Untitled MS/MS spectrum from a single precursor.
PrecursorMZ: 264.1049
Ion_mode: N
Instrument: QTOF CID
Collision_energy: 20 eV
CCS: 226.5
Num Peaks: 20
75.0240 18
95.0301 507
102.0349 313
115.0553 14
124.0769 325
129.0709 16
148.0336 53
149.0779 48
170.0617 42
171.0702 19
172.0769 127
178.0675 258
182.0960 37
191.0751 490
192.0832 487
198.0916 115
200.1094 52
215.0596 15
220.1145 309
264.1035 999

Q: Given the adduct [M-H]-, what is the neutral mass? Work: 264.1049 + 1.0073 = 265.1122 Da.
Only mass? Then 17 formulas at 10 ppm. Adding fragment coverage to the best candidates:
C14H16FNO3 +2.8 ppm, 100%
C12H13F2N5 -6.5 ppm, 88%
C8H17FN5O2P +6.7 ppm, 90%
C7H13F2N7O2 +8.7 ppm, 90%
C9H19N3O4S +9.6 ppm, 85%
Given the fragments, C14H16FNO3 is the most plausible formula (+2.8 ppm; RDBE 7).
Subformula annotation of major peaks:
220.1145 C13H15FNO-, loss of carbon dioxide (CO2)
192.0832 C11H11FNO-, loss of C3H4O2
191.0751 C11H10FNO-, loss of C3H5O2
124.0769 C7H10NO-, loss of C7H5FO2
95.0301 C6H4F-, loss of C8H11NO3
Here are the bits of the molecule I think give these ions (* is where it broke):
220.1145 *CN(CC)C(=O)C1(c2ccccc2F)CC1
124.0769 *CN(CC)C(=O)C1(*)CC1
95.0301 *c1ccccc1F
Record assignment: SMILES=CCN(CC(=O)O)C(=O)C1(c2ccccc2F)CC1; formula=C14H16FNO3
